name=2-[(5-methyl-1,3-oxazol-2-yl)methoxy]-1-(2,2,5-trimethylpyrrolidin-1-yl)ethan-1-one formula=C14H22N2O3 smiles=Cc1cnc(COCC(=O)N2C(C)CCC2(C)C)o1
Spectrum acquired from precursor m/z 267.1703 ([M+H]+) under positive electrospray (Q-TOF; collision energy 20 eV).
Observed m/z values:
**intense** 96.045 [C5H6NO+]; 154.051 [C7H8NO3+]; 172.134 [C9H18NO2+]; 267.171 [C14H23N2O3+]
**moderate** 97.102 [C7H13+]
**faint** 192.139
